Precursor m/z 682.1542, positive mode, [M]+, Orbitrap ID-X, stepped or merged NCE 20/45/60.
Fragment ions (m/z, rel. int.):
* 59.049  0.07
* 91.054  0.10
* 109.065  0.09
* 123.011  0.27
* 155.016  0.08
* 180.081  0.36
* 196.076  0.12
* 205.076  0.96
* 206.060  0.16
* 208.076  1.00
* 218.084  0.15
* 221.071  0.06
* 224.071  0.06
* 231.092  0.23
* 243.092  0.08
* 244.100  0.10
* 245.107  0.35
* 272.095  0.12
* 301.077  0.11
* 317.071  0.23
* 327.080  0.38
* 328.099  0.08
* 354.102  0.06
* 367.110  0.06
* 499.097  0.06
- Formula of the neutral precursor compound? C32H32N3O10S2+
- Putative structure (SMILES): C1(=O)CCC(=O)N1OC(=O)CCCN(C(=O)c1c2ccccc2[n+](CCCS(=O)(=O)O)c2ccccc12)S(=O)(=O)c1ccc(C)cc1
